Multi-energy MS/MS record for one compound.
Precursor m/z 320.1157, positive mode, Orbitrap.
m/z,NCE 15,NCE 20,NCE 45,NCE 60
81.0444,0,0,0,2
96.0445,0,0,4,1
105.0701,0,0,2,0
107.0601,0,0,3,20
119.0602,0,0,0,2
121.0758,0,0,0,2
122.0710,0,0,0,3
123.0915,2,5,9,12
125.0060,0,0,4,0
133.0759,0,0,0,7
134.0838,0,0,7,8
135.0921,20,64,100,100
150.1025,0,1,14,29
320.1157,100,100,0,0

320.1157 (C16H19ClN3O2+) is most intense at low collision energy but is overtaken by 135.0921 (C8H11N2+) at high collision energy.
1. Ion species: [M+H]+
2. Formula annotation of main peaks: 150.1025 C8H12N3+; 135.0921 C8H11N2+; 123.0915 C7H11N2+; 107.0601 C6H7N2+
3. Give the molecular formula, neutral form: C16H18ClN3O2
4. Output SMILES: O=C(COc1ccc(Cl)cc1)NCc1cnn2c1CCCC2
